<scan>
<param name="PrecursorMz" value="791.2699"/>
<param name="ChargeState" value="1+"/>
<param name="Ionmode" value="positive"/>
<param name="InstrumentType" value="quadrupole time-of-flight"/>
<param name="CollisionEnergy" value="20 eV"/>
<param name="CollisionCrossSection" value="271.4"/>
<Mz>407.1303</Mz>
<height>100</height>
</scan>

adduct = [2M+Na]+
neutral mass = 384.1398
formula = C20H18F2N4O2
